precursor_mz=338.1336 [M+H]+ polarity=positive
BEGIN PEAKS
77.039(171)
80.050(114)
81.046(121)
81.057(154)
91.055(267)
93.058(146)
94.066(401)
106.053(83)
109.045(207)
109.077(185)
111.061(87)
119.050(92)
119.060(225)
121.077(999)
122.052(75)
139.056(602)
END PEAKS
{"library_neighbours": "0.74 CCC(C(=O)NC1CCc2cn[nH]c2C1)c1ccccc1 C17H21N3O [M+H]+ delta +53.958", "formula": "C16H20FN3O2S", "rdbe": "8", "smiles": "C(C)(NC1CCc2[nH]ncc2C1)c1ccc(S(C)(=O)=O)c(F)c1", "instrument": "Bruker timsTOF Pro 2", "collision_energy": "60 eV", "ccs": "166.2"}
